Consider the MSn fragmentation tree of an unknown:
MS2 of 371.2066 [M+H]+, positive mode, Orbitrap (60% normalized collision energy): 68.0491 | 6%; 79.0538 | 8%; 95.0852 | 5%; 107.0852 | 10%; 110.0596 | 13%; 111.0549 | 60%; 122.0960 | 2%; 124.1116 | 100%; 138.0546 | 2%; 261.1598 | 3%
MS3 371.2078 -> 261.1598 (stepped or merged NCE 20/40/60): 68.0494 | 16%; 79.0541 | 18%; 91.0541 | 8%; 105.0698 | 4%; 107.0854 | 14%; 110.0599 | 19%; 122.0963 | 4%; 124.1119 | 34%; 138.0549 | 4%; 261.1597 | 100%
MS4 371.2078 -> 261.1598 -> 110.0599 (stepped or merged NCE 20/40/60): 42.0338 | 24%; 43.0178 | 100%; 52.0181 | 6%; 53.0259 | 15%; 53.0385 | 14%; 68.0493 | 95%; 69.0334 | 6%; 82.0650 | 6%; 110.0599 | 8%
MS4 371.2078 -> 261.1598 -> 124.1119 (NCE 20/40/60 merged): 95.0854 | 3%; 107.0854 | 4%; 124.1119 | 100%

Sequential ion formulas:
C20H27N4O3+ -(C5H6N2O)-> C15H21N2O2+ -(C9H13NO)-> C6H8NO+
C20H27N4O3+ -(C5H6N2O)-> C15H21N2O2+ -(C7H7NO2)-> C8H14N+
- Suggest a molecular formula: C20H26N4O3
- Best-matching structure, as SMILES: Cc1cnc(OCC23CCCC2CN(C(=O)Cc2c(C)noc2C)C3)nc1
